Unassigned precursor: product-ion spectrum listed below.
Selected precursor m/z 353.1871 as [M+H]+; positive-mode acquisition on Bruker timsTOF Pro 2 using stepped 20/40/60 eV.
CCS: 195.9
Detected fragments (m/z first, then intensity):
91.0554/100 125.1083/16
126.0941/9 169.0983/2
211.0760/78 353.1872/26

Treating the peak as [M+H]+ leaves a neutral of 353.1871 - 1.0073 = 352.1798 Da.
Elemental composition C21H24N2O3 (+3.2 ppm, RDBE 11), picked from 47 formulas within 10 ppm.
Annotated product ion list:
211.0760 C14H11O2+, loss of C7H14N2O
126.0941 C7H12NO+, loss of C14H13NO2
125.1083 C7H13N2+, loss of C14H12O3
91.0554 C7H7+, loss of C14H18N2O3; benzyl/tropylium
We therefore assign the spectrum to O=C(NCCCN1CCCC1=O)c1ccc(OCc2ccccc2)cc1, a compound of formula C21H24N2O3.
